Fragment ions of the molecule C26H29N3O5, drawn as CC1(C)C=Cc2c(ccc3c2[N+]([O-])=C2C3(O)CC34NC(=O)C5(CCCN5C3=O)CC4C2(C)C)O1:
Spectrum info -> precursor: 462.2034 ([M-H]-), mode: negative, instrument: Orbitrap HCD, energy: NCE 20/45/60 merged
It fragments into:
1) 462.2010 [100%] <C26H28N3O5->
2) 214.0502 [18%] <C12H8NO3->
3) 229.0736 [15%] <C13H11NO3->
4) 165.0666 [15%] <C8H9N2O2->
5) 380.1586 [14%] <C21H22N3O4->
6) 242.0809 [14%] <C14H12NO3->
7) 230.0816 [11%] <C13H12NO3->
8) 228.0655 [9%] <C13H10NO3->
9) 198.0553 [9%] <C12H8NO2->
10) 214.0868 [9%] <C13H12NO2->
11) 160.0401 [9%] <C9H6NO2->
12) 200.0707 [8%] <C12H10NO2->
13) 376.1279 [8%] <C21H18N3O4->
14) 159.0326 [8%] <C9H5NO2->
15) 146.0246 [7%] <C8H4NO2->
16) 213.0787 [7%]
17) 151.0512 [5%] <C7H7N2O2->
18) 282.1118 [5%] <C17H16NO3->
19) 394.1381 [5%] <C21H20N3O5->
20) 163.0508 [5%] <C8H7N2O2->
